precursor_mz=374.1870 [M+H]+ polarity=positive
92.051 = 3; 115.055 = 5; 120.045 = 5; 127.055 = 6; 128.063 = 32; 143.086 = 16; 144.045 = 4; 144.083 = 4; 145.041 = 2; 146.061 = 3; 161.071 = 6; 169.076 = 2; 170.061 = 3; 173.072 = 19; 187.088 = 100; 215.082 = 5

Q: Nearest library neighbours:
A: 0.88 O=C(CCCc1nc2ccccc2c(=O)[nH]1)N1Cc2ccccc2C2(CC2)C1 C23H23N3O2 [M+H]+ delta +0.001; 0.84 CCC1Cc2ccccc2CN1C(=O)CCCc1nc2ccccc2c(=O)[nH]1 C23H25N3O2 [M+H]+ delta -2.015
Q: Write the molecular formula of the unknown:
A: C23H23N3O2
Q: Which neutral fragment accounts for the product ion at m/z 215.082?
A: C11H13N
Q: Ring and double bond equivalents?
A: 14
Q: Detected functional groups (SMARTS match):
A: amide; benzene ring; piperidine; pyrimidine
Q: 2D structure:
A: O=C(CCCc1nc2ccccc2c(=O)[nH]1)N1CC2CCC1c1ccccc12
Q: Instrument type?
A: Bruker timsTOF Pro 2
Q: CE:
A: 60 eV
Q: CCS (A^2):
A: 195.5
